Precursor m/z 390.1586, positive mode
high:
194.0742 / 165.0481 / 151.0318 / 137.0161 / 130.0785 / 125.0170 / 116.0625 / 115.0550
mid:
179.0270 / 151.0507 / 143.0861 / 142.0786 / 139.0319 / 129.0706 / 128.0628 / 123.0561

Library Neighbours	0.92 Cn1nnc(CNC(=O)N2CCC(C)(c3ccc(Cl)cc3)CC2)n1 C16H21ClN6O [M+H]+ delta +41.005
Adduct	[M+H]+
Candidate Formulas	C20H24ClN3O3 (+1.8 ppm), C16H17F2N9O (-2.8 ppm), C10H22ClF2N9O3 (+2.8 ppm), C10H21F6N5O4 (+4.0 ppm); 107 CHNOPSFCl formulas within 10 ppm
Formula	C20H24ClN3O3
Fragments	151.0318 C9H8Cl+, 125.0170 C7H6Cl+, 116.0625 C9H8+
Smiles	c1cc(Cl)ccc1C1(C)CCN(C(=O)c2ccc(=O)n(CCOC)n2)CC1
Instrument	Bruker timsTOF Pro 2
Collision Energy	60 eV
Ccs	195.8
